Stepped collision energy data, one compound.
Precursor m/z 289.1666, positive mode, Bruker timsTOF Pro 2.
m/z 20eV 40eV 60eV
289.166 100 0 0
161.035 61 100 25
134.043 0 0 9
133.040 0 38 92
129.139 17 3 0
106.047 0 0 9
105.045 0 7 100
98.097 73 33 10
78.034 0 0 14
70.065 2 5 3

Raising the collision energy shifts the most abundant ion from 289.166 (C15H21N4O2+) to 105.045 (C6H5N2+).
Precursor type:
[M+H]+
Which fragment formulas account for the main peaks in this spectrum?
161.035 C8H5N2O2+, 133.040 C7H5N2O+, 129.139 C7H17N2+, 105.045 C6H5N2+, 98.097 C6H12N+, 78.034 C5H4N+
Top-ranked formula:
C15H20N4O2
Top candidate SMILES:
CN1CCC(N(C)C(=O)c2ccc3[nH]c(=O)[nH]c3c2)CC1
